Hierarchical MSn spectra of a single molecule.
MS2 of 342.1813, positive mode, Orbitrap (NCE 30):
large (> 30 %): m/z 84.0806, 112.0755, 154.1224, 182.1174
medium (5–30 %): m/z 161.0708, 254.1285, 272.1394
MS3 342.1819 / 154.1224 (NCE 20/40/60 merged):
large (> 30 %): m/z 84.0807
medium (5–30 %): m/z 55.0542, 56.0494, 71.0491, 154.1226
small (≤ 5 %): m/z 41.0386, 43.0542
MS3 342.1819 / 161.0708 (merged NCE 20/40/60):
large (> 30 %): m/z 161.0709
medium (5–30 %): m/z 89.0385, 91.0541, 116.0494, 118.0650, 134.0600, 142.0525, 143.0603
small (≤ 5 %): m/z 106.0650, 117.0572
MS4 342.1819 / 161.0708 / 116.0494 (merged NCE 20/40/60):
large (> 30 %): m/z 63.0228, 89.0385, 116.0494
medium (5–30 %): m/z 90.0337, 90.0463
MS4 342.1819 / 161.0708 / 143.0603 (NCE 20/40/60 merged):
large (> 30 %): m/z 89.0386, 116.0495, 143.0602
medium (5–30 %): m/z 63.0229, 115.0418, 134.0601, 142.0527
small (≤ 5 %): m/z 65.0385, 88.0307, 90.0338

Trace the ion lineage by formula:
C19H24N3O3+, minus C10H8N2O2 gives C9H16NO+
C19H24N3O3+, minus C10H15NO2 gives C9H9N2O+, minus CH3NO gives C8H6N+
C19H24N3O3+, minus C10H15NO2 gives C9H9N2O+, minus H2O gives C9H7N2+
adduct: [M+H]+
formula: C19H23N3O3
smiles: CCCC(=O)N1CCCC(C(=O)Nc2cccc3c(=O)[nH]ccc23)C1
